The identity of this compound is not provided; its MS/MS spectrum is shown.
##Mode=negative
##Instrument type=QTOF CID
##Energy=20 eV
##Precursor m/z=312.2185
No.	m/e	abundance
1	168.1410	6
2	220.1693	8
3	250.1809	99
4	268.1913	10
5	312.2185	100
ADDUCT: [M-H]-
PRECURSOR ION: C17H30NO4-
FRAGMENTS: 268.1913 C15H26NO3-; 250.1809 C15H24NO2-; 220.1693 C14H22NO-
FORMULA: C17H31NO4
RDBE: 3
SMILES: CC1CC(C(=O)NCC2(OCCO)CCOC2)CC(C)(C)C1
